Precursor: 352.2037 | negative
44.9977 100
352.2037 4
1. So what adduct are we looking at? [M+HCOO]-
2. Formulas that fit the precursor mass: C17H26FN3O (-1.6 ppm), C20H25N3 (+2.1 ppm), C10H23F2N9 (+3.4 ppm), C19H30ClN (-3.8 ppm), C12H29N5O2S (+4.2 ppm)
3. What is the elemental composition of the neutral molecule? C17H26FN3O
4. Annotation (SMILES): CC1(C)CC(NC(=O)NCc2cccc(F)c2)CC(C)(C)N1
5. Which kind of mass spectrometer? Orbitrap ID-X, MSn scans merged into one pseudo-MS2
6. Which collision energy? merged NCE 15/20/40/60
